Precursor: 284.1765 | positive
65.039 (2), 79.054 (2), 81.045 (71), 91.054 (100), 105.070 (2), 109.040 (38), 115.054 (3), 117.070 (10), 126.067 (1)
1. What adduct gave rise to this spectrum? [M+H]+
2. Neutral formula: C17H21N3O
3. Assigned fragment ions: 109.040 C5H5N2O+; 91.054 C7H7+; 81.045 C4H5N2+
4. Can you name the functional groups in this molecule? amide, benzene ring, pyrazole
5. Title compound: N-[(1-benzylcyclobutyl)methyl]-2-(1H-pyrazol-5-yl)acetamide
6. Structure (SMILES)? O=C(Cc1ccn[nH]1)NCC1(Cc2ccccc2)CCC1
7. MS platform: Bruker timsTOF Pro 2
8. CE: 40 eV
9. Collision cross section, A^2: 165.4
